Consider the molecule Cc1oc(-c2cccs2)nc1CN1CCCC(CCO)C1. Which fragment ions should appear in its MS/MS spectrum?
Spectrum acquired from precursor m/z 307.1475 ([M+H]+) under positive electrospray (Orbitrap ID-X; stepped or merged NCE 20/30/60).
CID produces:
30-100%	110.006	178.032 [C9H8NOS+]	307.148 [C16H23N2O2S+]
5-30%	43.018 [C2H3O+]	69.033 [C4H5O+]	130.123 [C7H16NO+]
